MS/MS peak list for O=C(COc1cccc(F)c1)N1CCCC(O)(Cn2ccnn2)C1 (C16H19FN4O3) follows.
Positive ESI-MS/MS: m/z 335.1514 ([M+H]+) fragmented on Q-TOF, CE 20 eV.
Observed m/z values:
{"ms2": [[96.082,41,"C6H10N+"],[97.066,5,"C6H9O+"],[108.082,2],[109.089,28],[125.041,16,"C7H6FO+"],[125.084,3],[126.092,6,"C7H12NO+"],[138.092,3],[220.114,99,"C13H15FNO+"],[236.109,25,"C13H15FNO2+"],[248.109,68,"C14H15FNO2+"],[252.104,3,"C13H15FNO3+"],[266.120,9,"C14H17FNO3+"],[307.149,7],[317.142,4,"C16H18FN4O2+"],[335.152,100,"C16H20FN4O3+"]]}
CCS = 170.3
